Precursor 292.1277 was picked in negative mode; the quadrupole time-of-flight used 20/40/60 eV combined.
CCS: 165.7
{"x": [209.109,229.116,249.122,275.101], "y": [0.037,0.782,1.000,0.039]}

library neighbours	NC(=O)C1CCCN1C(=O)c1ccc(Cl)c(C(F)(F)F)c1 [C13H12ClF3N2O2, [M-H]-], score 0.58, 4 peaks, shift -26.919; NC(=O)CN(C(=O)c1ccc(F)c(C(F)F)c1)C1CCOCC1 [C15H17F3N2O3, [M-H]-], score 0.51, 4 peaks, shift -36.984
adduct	[M-H]-
formula	C12H18F3N3O2
fragments	275.101 C12H14F3N2O2-, 249.122 C11H16F3N2O-, 229.116 C11H15F2N2O-, 209.109 C11H14FN2O-
smiles	NC(=O)NC1(C(=O)NC2CCC(C(F)(F)F)CC2)CC1
